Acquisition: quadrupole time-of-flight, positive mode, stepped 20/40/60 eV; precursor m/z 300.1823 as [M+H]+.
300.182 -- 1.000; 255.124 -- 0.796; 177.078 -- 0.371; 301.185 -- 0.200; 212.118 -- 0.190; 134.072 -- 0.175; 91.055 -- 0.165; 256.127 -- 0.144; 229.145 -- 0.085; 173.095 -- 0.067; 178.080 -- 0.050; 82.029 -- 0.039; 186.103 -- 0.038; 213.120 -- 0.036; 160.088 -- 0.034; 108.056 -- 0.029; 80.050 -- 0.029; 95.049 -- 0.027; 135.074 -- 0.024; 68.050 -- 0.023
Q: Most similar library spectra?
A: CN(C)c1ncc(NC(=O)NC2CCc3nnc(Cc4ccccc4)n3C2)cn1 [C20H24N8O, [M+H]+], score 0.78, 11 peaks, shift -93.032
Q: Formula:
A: C16H21N5O
Q: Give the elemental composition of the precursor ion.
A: C16H22N5O+
Q: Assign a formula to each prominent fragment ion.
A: 255.124 C14H15N4O+, 212.118 C13H14N3+, 177.078 C8H9N4O+
Q: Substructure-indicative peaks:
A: 91.055 = benzyl/tropylium
Q: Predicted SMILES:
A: CCNC(=O)NC1CCc2nnc(Cc3ccccc3)n2C1
